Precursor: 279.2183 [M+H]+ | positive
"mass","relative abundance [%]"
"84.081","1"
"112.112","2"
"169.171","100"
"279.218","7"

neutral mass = 278.2107
candidate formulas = C15H26N4O (+1.3 ppm), C12H27FN4O2 (-2.8 ppm), C14H31ClN2O (-5.3 ppm); 6 CHNOPSFCl formulas within 10 ppm
formula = C15H26N4O
fragments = 169.171 C10H21N2+
smiles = CC(C)CN1CCN(C(C)c2nc(C3CC3)no2)CC1
instrument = Bruker timsTOF Pro 2
collision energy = 20 eV
ccs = 172.2
